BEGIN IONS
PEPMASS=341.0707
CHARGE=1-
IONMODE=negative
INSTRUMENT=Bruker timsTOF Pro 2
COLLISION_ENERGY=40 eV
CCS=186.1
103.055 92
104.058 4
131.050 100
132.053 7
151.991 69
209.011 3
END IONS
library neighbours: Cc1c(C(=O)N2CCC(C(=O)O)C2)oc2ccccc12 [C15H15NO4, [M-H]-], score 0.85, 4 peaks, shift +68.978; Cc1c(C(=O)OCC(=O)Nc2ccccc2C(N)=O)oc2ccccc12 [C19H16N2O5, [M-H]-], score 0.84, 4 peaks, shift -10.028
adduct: [M-H]-
candidate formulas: C11H21Cl2N4O2P (+0.2 ppm), C18H15ClN2O3 (+2.5 ppm), C8H13ClF2N8O3 (+3.7 ppm), C11H17F3N4OS2 (-4.7 ppm), C14H16F5O2P (-8.3 ppm); 104 CHNOPSFCl formulas within 10 ppm
formula: C18H15ClN2O3
fragments: 151.991 C7H3ClNO-; 131.050 C9H7O-; 103.055 C8H7-
smiles: CNC(=O)c1cc(NC(=O)c2oc3ccccc3c2C)ccc1Cl
